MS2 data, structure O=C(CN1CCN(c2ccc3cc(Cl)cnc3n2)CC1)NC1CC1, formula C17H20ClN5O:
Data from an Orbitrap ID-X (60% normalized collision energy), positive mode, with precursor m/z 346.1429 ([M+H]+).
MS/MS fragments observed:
56.049(8%) | 82.065(9%) |
179.037(32%) | 180.032(18%) |
181.016(14%) | 204.032(7%) |
206.048(100%) | 232.064(28%)
